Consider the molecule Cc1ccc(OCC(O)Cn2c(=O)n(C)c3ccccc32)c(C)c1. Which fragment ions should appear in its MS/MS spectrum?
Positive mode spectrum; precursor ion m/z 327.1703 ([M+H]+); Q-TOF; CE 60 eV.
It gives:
               Mass  relative abundance                 Ion
             77.039                  71               C6H5+
             79.055                  45               C6H7+
             91.055                 100               C7H7+
             92.051                 474
            103.055                  80               C8H7+
            105.071                 153               C8H9+
            106.066                  69
            107.061                  50             C6H7N2+
            115.055                  51               C9H7+
            118.053                 104             C7H6N2+
            119.061                 212             C7H7N2+
            130.066                  81
            131.050                 127              C9H7O+
            133.077                 999             C8H9N2+
            134.048                  44            C7H6N2O+
            146.073                  65            C10H10O+
            147.057                 106            C8H7N2O+
            148.064                 157            C8H8N2O+
            149.071                 177            C8H9N2O+
            161.072                 884            C9H9N2O+
Collision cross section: 178.6
